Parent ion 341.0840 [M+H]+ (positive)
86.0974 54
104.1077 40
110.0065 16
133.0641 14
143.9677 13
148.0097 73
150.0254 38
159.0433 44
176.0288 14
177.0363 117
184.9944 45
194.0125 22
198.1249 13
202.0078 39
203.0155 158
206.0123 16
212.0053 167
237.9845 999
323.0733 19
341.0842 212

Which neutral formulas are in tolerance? C14H17ClN4O2S (+1.9 ppm), C12H10F6N4O (+2.5 ppm), C13H21ClO6S (+5.8 ppm), C9H17FN6O3S2 (-6.0 ppm), C11H17FN2O7S (+7.9 ppm); 109 CHNOPSFCl formulas within 10 ppm. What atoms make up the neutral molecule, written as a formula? C14H17ClN4O2S. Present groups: alcohol; urea; thiophene; pyrimidine; aryl chloride. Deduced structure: CC(NC(=O)Nc1cnc(-c2ccc(Cl)s2)nc1)C(C)(C)O. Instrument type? Bruker timsTOF Pro 2. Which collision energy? stepped 20/40/60 eV. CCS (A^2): 184.0.
